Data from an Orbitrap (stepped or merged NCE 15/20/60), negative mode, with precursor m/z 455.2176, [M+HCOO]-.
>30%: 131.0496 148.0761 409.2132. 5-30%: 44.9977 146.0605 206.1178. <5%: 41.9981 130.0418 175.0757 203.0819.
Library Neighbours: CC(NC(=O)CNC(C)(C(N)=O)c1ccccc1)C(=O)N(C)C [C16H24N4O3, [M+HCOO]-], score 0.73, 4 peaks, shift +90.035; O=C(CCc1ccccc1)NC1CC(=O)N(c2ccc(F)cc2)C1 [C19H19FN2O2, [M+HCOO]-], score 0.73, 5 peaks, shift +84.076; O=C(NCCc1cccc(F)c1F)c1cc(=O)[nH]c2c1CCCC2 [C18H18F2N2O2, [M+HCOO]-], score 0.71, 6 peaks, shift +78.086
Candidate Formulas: C17H27FN8O3 (+0.9 ppm), C24H30N2O4 (-2.8 ppm), C22H29F3N2O2 (+3.1 ppm), C12H27F5N8O2 (+4.1 ppm), C27H32ClF (+4.2 ppm); 40 CHNOPSFCl formulas within 5 ppm
Formula: C24H30N2O4
Fragments: 409.2132 C24H29N2O4-; 206.1178 C12H16NO2-; 148.0761 C9H10NO-; 146.0605 C9H8NO-; 131.0496 C9H7O-
Diagnostic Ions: 41.9981 = cyanate
Smiles: CCOc1ccc(C2(CNC(=O)NC3CCc4c(O)cccc43)CCOCC2)cc1
